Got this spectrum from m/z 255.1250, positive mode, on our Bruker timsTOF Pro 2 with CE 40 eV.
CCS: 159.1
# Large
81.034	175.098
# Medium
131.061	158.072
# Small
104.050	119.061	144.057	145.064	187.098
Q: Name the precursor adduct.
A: [M+H]+
Q: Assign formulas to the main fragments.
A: 187.098 C10H11N4+, 175.098 C9H11N4+, 158.072 C9H8N3+, 131.061 C8H7N2+, 81.034 C5H5O+
Q: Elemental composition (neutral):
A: C14H14N4O
Q: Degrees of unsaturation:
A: 10
Q: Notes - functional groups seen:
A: aniline nitrogen; benzene ring; furan; pyrimidine
Q: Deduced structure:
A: CNc1nc(NCc2ccco2)c2ccccc2n1
